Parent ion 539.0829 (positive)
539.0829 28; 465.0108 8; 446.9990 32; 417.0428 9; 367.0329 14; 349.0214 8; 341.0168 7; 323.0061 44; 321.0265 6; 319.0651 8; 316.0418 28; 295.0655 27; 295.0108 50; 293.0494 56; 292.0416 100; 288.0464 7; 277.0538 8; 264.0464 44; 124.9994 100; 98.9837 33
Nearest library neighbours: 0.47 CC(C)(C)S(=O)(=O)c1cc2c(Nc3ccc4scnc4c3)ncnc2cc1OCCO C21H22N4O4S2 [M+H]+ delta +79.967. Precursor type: [M+H]+. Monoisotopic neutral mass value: 538.0746. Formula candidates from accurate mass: C14H27ClF3N2O10PS (-1.6 ppm), C21H23N4O7PS2 (+1.9 ppm), C21H25Cl2FN2O7S (+2.4 ppm), C31H11F5N2O2 (+2.9 ppm), C26H12F2N8O2S (-2.9 ppm); 385 CHNOPSFCl formulas within 5 ppm. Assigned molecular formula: C21H23N4O7PS2. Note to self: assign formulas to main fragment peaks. 446.9990 C17H12N4O5PS2+, 295.0108 C14H7N4S2+, 293.0494 C15H9N4OS+, 124.9994 C2H6O4P+, 98.9837 H4O4P+. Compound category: Organoheterocyclic compounds > Diazanaphthalenes > Benzodiazines. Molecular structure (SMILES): CC(C)(C)S(=O)(=O)c1cc2c(Nc3ccc4scnc4c3)ncnc2cc1OCCOP(=O)(O)O. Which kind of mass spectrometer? Orbitrap ID-X. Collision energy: merged NCE 20/30/60.
